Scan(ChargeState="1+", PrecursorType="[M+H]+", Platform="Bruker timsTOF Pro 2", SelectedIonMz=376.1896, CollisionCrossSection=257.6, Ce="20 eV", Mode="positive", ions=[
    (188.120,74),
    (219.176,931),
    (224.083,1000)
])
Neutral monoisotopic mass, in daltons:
375.1826
What's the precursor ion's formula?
C19H27ClN5O+
Label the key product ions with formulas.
224.083 C12H15ClNO+
Propose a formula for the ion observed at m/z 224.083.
C12H15ClNO+
Lost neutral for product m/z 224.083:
C7H12N4
Molecular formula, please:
C19H26ClN5O
Double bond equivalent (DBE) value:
9
Q: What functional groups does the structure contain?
secondary amine, benzene ring, aryl chloride
Molecular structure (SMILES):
C1CCC(n2nnnc2C(C)NC2CCOC2c2ccc(Cl)cc2)CC1
